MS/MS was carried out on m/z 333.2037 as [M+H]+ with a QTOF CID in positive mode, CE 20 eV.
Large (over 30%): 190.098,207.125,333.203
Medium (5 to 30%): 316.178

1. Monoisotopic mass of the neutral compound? 332.1961
2. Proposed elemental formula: C16H24N6O2
3. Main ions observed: 316.178 C16H22N5O2+; 207.125 C10H15N4O+; 190.098 C10H12N3O+
4. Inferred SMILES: CC(C)(C)c1nc(CN2CCCC(c3cc(C(N)=O)[nH]n3)C2)no1
